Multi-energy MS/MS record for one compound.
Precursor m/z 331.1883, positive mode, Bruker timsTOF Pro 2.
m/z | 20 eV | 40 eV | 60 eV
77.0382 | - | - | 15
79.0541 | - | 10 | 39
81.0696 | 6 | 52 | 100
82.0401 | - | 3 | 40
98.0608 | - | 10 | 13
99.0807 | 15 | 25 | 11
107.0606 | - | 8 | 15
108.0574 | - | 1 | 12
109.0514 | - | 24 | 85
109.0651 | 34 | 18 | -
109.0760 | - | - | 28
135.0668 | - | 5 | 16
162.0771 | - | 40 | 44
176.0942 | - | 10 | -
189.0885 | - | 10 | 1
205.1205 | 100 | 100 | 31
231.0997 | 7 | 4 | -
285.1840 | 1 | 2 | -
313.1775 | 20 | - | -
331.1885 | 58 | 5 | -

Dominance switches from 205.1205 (C9H13N6+) to 81.0696 (C6H9+) across the collision energy range.
Which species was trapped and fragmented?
[M+H]+
Formula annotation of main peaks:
313.1775 C16H21N6O+; 205.1205 C9H13N6+; 162.0771 C7H8N5+; 109.0760 C6H9N2+; 109.0651 C7H9O+; 107.0606 C6H7N2+; 99.0807 C6H11O+; 98.0608 C5H8NO+
Which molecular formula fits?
C16H22N6O2
What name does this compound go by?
1-(4-{[1,2,4]triazolo[1,5-a]pyrazin-5-yl}piperazine-1-carbonyl)cyclohexan-1-ol
Identify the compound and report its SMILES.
O=C(N1CCN(c2cncc3ncnn23)CC1)C1(O)CCCCC1
